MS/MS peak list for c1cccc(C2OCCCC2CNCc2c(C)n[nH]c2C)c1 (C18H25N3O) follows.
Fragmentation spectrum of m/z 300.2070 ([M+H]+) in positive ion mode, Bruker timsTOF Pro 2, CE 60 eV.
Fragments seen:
- BIG PEAKS: 109.0764
- MID-SIZE PEAKS: 178.0779 / 68.0498
- SMALL PEAKS: 179.0875 / 91.0536
CCS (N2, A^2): 169.7
